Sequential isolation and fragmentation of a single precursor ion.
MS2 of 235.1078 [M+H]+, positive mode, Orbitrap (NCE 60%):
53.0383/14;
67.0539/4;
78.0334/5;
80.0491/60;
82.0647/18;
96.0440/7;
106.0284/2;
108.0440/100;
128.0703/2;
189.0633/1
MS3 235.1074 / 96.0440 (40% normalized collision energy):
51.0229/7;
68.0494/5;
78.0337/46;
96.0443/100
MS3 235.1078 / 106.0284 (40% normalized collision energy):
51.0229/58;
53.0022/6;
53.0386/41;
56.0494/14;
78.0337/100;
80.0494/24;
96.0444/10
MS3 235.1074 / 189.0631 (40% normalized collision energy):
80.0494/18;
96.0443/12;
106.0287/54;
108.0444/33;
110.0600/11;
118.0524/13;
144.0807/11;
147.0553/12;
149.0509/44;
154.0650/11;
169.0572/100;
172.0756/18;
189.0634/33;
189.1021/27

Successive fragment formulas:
C12H15N2O3+, minus C7H9NO2 gives C5H6NO+
C12H15N2O3+, minus C6H11NO2 gives C6H4NO+
Neutral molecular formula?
C12H14N2O3
Structure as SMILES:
O=C(O)C1CCN(C(=O)c2cccnc2)CC1
